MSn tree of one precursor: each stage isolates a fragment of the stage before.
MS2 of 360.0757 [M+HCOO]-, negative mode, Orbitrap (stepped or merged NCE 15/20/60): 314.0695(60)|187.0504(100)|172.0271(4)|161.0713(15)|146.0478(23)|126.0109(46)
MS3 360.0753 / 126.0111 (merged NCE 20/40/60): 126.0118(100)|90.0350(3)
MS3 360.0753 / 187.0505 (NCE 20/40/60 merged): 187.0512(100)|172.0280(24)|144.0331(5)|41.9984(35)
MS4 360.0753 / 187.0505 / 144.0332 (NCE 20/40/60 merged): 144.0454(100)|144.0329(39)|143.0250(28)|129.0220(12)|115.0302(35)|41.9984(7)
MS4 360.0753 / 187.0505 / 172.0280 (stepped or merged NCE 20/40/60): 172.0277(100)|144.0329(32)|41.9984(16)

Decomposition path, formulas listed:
C17H15ClN3O4-, minus C11H10N2O4 gives C6H5ClN-
C17H15ClN3O4-, minus C7H8ClNO2 gives C10H7N2O2-, minus C2H3O gives C8H4N2O-
C17H15ClN3O4-, minus C7H8ClNO2 gives C10H7N2O2-, minus CH3 gives C9H4N2O2-
1. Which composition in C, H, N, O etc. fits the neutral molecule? C16H14ClN3O2
2. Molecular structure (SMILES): CN1C(=O)Cc2cc(NC(=O)Nc3cccc(Cl)c3)ccc21
